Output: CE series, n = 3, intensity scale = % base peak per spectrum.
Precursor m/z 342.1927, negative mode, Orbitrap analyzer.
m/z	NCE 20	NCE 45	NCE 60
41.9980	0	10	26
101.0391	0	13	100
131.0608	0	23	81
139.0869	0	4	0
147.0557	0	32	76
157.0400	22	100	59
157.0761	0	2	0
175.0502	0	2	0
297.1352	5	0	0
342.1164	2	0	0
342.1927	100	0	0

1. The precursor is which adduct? [M-H]-
2. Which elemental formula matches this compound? C18H25N5O2
3. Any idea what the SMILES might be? N1(C(=O)N(C)C)CCN(C(=O)Cc2[nH]nc3ccccc23)C(C)(C)C1
